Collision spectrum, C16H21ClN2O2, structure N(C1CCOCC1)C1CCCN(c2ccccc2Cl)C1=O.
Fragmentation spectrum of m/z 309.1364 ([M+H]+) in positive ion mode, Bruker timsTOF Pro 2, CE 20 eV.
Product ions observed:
m/z = 154.1233; height = 35
m/z = 180.0582; height = 57
m/z = 207.0686; height = 3
m/z = 209.0846; height = 4
m/z = 225.0796; height = 29
m/z = 237.0796; height = 33
m/z = 281.1420; height = 6
m/z = 291.1267; height = 4
m/z = 309.1371; height = 100
Collision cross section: 173.3
